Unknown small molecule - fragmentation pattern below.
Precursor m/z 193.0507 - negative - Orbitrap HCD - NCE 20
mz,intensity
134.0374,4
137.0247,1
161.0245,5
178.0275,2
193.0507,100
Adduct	[M-H]-
Neutral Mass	194.0579
Precursor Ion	C10H9O4-
Neutral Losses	CH4O (methanol) to 161.0245
Formula	C10H10O4
Class	Phenylpropanoids and polyketides / Cinnamic acids and derivatives
Np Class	Shikimates and Phenylpropanoids > Phenylpropanoids (C6-C3)
Groups	ester; phenol; methoxy; benzene ring
Smiles	COC(=O)C=Cc1ccc(O)c(O)c1
Name	Methyl caffeate
Reported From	Actaea racemosa, Phellodendron chinense, among others
